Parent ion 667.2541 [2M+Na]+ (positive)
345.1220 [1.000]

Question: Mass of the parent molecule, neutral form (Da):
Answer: 322.1317
Question: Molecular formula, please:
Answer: C19H18N2O3
Question: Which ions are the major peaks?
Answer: 345.1220 C19H18N2NaO3+
Question: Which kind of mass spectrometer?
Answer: Bruker timsTOF Pro 2
Question: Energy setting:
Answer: 20 eV
Question: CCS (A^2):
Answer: 255.8
